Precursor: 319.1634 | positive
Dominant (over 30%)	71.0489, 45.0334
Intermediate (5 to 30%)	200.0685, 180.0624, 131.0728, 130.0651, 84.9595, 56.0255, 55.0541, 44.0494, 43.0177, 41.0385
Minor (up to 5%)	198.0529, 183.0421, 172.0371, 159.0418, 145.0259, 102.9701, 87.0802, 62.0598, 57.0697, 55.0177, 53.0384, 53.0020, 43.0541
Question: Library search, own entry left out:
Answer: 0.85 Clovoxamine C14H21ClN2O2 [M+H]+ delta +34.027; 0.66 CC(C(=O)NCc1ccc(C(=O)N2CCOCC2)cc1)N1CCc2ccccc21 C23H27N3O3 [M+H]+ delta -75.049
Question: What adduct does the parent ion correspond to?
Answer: [M+H]+
Question: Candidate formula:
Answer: C15H21F3N2O2
Question: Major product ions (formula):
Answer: 200.0685 C10H9F3N+; 71.0489 C4H7O+; 55.0541 C4H7+; 45.0334 C2H5O+; 41.0385 C3H5+
Question: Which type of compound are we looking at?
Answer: Trifluoromethylbenzenes
Question: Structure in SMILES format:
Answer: COCCCCC(=NOCCN)c1ccc(C(F)(F)F)cc1
Question: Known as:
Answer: fluvoxamine
Question: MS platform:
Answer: Orbitrap ID-X
Question: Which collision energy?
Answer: NCE 60
